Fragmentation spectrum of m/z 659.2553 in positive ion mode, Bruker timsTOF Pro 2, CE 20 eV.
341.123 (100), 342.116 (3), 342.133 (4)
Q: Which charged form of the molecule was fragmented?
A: [2M+Na]+
Q: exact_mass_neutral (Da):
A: 318.1328
Q: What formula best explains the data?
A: C15H18N4O4
Q: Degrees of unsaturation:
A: 9
